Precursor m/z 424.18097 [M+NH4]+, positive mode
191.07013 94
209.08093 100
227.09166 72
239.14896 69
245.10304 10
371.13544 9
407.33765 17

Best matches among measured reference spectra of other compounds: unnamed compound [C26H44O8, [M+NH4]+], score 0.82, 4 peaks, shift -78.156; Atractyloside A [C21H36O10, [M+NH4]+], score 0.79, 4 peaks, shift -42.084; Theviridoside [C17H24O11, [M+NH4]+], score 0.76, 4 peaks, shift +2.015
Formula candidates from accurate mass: C16H28Cl2N6S (-0.4 ppm), C19H23FN4O3S (-0.9 ppm), C17H26O11 (-0.9 ppm), C21H27ClN2O2S (-2.5 ppm), C18H22N4O7 (-4.2 ppm); 79 CHNOPSFCl formulas within 5 ppm
Anyone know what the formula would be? C17H26O11
Which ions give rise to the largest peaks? 371.13544 C17H23O9+, 245.10304 C11H17O6+, 227.09166 C11H15O5+, 209.08093 C11H13O4+, 191.07013 C11H11O3+
Class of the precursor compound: Terpene glycosides
Biosynthesis-based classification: Terpenoids; Monoterpenoids; Iridoids monoterpenoids
Which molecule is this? Shanzhiside methyl ester
SMILES: C1C(O)C2C(C(=O)OC)=COC(OC3OC(CO)C(O)C(O)C3O)C2C1(C)O
Instrument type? Orbitrap ID-X
Collision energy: NCE 15%
